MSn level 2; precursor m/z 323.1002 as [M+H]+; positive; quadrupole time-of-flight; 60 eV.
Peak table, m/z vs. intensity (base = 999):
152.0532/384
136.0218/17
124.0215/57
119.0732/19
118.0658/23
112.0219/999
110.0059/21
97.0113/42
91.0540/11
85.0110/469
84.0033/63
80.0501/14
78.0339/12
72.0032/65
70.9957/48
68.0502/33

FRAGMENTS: 152.0532 C8H10NS+; 124.0215 C6H6NS+; 112.0219 C5H6NS+; 97.0113 C5H5S+
FORMULA: C14H18N4OS2
SMILES: Cc1cnc(CNC(=O)NC(C)c2csc(C3CC3)n2)s1
